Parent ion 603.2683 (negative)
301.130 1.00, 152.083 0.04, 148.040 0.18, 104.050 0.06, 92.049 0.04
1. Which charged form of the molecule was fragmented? [2M-H]-
2. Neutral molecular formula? C15H18N4O3
3. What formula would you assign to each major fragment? 301.130 C15H17N4O3-; 152.083 C7H10N3O-; 148.040 C8H6NO2-; 104.050 C7H6N-; 92.049 C6H6N-
4. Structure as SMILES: CC(C)n1cc(C(=O)NC(Cc2ccncc2)C(=O)O)cn1
5. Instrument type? Bruker timsTOF Pro 2
6. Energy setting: stepped 20/40/60 eV
7. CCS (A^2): 238.3
